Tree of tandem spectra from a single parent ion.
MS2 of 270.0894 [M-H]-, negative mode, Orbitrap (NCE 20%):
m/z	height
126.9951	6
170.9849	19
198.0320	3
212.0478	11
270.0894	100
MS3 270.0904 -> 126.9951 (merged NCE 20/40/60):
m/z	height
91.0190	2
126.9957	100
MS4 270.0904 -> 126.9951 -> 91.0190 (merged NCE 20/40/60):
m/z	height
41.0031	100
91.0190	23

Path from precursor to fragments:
C13H17ClNO3- -(C7H13NO2)-> C6H4ClO- -(ClH)-> C6H3O-
{"formula": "C13H18ClNO3", "smiles": "c1cc(Cl)cc(C(=O)N(CC)CC(C)(C)O)c1O"}
